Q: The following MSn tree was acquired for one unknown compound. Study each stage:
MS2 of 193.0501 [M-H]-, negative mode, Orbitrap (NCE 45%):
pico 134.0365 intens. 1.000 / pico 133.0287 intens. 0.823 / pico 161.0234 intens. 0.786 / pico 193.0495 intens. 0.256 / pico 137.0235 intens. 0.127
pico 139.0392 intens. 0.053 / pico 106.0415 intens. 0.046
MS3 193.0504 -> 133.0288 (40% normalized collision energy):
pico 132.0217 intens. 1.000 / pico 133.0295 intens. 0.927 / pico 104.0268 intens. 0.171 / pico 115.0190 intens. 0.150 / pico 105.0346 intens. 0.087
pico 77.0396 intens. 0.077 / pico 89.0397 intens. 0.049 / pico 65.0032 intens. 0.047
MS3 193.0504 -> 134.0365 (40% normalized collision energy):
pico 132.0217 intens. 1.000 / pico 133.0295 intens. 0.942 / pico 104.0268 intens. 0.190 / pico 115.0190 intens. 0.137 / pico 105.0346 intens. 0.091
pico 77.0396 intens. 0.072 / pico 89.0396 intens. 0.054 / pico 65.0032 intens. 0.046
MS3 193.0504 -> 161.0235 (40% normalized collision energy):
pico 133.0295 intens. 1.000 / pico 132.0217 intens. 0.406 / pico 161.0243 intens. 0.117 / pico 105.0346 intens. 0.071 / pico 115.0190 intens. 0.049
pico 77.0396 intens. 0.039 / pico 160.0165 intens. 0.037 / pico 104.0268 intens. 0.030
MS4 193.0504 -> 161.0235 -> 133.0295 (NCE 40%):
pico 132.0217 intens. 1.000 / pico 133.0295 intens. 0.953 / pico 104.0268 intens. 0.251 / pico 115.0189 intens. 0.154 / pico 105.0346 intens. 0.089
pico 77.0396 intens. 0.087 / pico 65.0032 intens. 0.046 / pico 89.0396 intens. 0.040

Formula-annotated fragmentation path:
C10H9O4- -(C2H4O2)-> C8H5O2-
C10H9O4- -(C2H3O2)-> C8H6O2-
C10H9O4- -(CH4O)-> C9H5O3- -(CO)-> C8H5O2-
Formula	C10H10O4
Np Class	Shikimates and Phenylpropanoids > Phenylpropanoids (C6-C3)
Name	Methyl caffeate
Smiles	COC(=O)C=Cc1ccc(O)c(O)c1
